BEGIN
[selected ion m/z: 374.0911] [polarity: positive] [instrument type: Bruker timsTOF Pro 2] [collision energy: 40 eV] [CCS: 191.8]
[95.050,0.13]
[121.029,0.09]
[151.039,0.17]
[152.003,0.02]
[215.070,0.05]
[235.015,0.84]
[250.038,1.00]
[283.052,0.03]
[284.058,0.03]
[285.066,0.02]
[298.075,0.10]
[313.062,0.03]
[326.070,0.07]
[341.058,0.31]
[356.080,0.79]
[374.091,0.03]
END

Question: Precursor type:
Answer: [M+H]+
Question: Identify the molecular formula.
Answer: C18H16ClN3O4
Question: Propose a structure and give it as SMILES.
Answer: COc1ccc(Cl)cc1-c1cc(NC(=O)c2occ3c2CCOC3)[nH]n1
